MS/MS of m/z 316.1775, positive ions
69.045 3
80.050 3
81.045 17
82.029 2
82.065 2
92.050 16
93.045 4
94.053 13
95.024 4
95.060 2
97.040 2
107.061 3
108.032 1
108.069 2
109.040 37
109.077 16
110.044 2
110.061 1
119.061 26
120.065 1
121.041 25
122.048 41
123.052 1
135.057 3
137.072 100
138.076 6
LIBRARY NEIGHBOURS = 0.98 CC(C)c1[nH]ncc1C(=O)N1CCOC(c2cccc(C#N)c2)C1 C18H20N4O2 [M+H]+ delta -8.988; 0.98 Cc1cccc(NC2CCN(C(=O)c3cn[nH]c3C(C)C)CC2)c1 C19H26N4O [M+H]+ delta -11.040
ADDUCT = [M+H]+
NEUTRAL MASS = 315.1695
CANDIDATE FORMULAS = C10H27Cl2N7 (-0.9 ppm), C16H21N5O2 (+2.2 ppm), C13H25ClF3N3 (+4.2 ppm), C12H27ClFN3O3 (-7.2 ppm), C11H19F2N9 (-9.3 ppm); 24 CHNOPSFCl formulas within 10 ppm
FORMULA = C16H21N5O2
SMILES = CC(C)c1[nH]ncc1C(=O)N1CCC(c2nc(C3CC3)no2)C1
INSTRUMENT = Bruker timsTOF Pro 2
COLLISION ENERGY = 60 eV
CCS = 174.5
